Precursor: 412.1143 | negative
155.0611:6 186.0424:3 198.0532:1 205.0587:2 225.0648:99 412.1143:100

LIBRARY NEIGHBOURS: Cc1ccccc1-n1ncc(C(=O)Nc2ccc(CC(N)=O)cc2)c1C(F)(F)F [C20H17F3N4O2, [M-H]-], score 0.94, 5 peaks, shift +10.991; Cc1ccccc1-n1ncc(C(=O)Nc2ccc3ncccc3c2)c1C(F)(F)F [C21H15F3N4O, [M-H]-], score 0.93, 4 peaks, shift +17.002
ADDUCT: [M-H]-
NEUTRAL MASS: 413.1212
CANDIDATE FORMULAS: C19H14F3N7O (+0.9 ppm), C14H25Cl2N5O5 (-4.1 ppm), C14H25FN3O6PS (+7.3 ppm), C20H28ClNO2S2 (-8.3 ppm), C17H23N3O7S (-9.9 ppm); 181 CHNOPSFCl formulas within 10 ppm
FORMULA: C19H14F3N7O
FRAGMENTS: 225.0648 C11H8F3N2-; 186.0424 C8H4N5O-; 155.0611 C10H7N2-
GROUPS: amide, benzene ring, pyridine, pyrazole, trifluoromethyl
SMILES: Cc1ccccc1-n1ncc(C(=O)Nc2ccc(-n3nccn3)nc2)c1C(F)(F)F
NAME: 1-(2-methylphenyl)-N-[6-(2H-1,2,3-triazol-2-yl)pyridin-3-yl]-5-(trifluoromethyl)-1H-pyrazole-4-carboxamide
INSTRUMENT: Bruker timsTOF Pro 2
COLLISION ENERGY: 20 eV
CCS: 198.9
